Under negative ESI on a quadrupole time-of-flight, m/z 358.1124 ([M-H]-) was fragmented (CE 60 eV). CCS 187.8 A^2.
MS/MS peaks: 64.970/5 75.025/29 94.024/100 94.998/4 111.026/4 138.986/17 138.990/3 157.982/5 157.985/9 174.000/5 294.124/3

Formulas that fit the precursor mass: C16H22FNO5S (-1.7 ppm), C11H21Cl2F2N7 (-1.9 ppm), C21H23Cl2N (-3.0 ppm), C15H23ClN3O3P (+8.7 ppm), C9H16F3N7O5 (+8.8 ppm); 84 CHNOPSFCl formulas within 10 ppm
Formula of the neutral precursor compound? C16H22FNO5S
Exercise: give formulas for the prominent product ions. 157.985 C6H3FO2S-; 138.986 C6H3O2S-; 111.026 C6H4FO-; 94.024 C6H3F-; 64.970 HO2S-
Rings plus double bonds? 6
Structure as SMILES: CC(C)COC1CCN(S(=O)(=O)c2ccc(C(=O)O)c(F)c2)CC1
